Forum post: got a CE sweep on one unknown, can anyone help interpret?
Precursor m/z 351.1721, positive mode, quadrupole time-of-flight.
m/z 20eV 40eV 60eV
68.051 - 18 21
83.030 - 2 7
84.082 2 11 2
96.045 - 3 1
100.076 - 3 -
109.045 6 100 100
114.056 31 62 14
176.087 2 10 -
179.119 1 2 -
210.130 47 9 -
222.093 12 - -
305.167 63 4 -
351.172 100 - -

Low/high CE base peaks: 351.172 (C18H24FN2O4+) / 109.045 (C7H6F+).
Adduct	[M+H]+
Fragments	305.167 C17H22FN2O2+; 222.093 C12H13FNO2+; 210.130 C12H17FNO+; 176.087 C11H11FN+; 114.056 C5H8NO2+; 109.045 C7H6F+; 84.082 C5H10N+; 68.051 C4H6N+
Formula	C18H23FN2O4
Name	(2S,5R)-5-{4-[(4-fluorophenyl)methoxy]piperidine-1-carbonyl}pyrrolidine-2-carboxylic acid
Smiles	O=C(O)C1CCC(C(=O)N2CCC(OCc3ccc(F)cc3)CC2)N1
